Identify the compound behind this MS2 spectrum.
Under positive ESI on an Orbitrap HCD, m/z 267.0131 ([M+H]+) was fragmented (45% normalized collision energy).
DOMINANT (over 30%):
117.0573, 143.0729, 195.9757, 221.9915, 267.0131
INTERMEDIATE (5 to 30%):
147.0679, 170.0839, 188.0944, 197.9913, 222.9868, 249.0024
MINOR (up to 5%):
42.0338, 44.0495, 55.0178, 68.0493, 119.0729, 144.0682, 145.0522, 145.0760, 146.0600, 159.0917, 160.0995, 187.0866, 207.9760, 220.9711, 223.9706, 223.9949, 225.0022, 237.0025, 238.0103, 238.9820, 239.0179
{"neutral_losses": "H2O (water) to 249.0024; CH3NO (formamide (or NH3 + CO)) to 221.9915; Br (a bromine radical) to 188.0944", "formula": "C11H11BrN2O", "smiles": "CC1=NC(C)C(=O)Nc2cc(Br)ccc21"}
